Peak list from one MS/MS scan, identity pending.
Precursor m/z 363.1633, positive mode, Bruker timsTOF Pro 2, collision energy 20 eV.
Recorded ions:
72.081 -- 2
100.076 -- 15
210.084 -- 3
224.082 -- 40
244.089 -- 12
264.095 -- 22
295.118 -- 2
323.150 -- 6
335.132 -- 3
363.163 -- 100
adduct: [M+H]+
neutral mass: 362.1554
precursor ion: C18H21F2N4O2+
fragments: 323.150 C18H19N4O2+; 264.095 C13H12F2N3O+; 224.082 C13H10N3O+; 100.076 C5H10NO+
formula: C18H20F2N4O2
rdbe: 10
groups: amide; tertiary amine; benzene ring; pyrazole
smiles: c1(C(F)F)c(NC(=O)C2CN(C3CCOC3)C2)cnn1-c1ccccc1
